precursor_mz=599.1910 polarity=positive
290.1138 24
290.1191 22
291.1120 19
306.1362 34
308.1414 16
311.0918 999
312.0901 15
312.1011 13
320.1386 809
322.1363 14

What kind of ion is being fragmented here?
[2M+Na]+
Neutral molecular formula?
C14H13FN4O2
Top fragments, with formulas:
311.0918 C14H13FN4NaO2+
MS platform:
Bruker timsTOF Pro 2
Collision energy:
20 eV
